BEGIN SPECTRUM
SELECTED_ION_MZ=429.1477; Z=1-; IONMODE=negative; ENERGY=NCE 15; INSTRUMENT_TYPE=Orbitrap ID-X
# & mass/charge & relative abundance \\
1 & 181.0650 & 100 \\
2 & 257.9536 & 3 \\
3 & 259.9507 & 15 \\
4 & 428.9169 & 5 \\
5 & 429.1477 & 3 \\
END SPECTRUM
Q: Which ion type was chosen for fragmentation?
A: [M-H]-
Q: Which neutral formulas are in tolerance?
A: C25H23ClN4O (-2.5 ppm), C22H26N2O5S (-2.9 ppm), C18H22N8O3S (+3.3 ppm), C22H23F5O3 (-4.1 ppm); 104 CHNOPSFCl formulas within 5 ppm
Q: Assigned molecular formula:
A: C22H26N2O5S
Q: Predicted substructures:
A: amide; methoxy; sulfonamide; benzene ring; piperidine
Q: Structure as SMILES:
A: COC1(CNC(=O)C2c3ccccc3Oc3ccccc32)CCN(S(C)(=O)=O)CC1
